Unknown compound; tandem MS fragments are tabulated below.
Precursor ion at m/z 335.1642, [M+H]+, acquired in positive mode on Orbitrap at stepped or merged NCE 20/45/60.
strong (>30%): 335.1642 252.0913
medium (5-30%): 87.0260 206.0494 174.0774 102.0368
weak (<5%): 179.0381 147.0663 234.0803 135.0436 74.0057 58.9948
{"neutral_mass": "334.1576", "formula": "C15H22N6OS", "smiles": "CCN(CC)C(=O)c1nc(N2CCSCC2)c2cnn(C)c2n1", "name": "N,N-DIETHYL-1-METHYL-4-(THIOMORPHOLIN-4-YL)-1H-PYRAZOLO[3,4-D]PYRIMIDINE-6-CARBOXAMIDE"}
